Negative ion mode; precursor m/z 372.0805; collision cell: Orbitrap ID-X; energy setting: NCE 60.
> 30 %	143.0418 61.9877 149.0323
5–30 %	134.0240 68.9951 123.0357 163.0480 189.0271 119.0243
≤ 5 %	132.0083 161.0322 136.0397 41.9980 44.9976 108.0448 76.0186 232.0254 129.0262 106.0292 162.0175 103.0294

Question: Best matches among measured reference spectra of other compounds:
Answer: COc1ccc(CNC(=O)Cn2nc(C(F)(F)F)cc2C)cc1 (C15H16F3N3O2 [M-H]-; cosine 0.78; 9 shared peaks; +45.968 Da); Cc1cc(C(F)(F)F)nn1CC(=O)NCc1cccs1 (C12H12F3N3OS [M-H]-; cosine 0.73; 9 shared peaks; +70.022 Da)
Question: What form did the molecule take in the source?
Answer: [M+HCOO]-
Question: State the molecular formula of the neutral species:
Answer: C14H12F3N3O3
Question: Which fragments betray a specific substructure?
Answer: 41.9980 = cyanate
Question: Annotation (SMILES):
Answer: Cc1cc(C(F)(F)F)nn1CC(=O)Nc1ccc2c(c1)OCO2
